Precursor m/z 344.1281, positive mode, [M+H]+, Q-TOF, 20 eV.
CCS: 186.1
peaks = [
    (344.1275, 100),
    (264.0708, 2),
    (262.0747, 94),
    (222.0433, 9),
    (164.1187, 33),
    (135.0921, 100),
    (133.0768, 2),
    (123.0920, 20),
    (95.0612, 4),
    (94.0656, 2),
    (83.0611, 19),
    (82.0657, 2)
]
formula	C17H18ClN5O
precursor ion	C17H19ClN5O+
fragments	262.0747 C13H13ClN3O+; 164.1187 C9H14N3+; 135.0921 C8H11N2+; 123.0920 C7H11N2+; 83.0611 C4H7N2+
groups	amide, tertiary amine, nitrile, benzene ring, pyrrolidine, pyrazole, aryl chloride
smiles	Cn1nccc1C1CCCN1CC(=O)Nc1ccc(C#N)c(Cl)c1
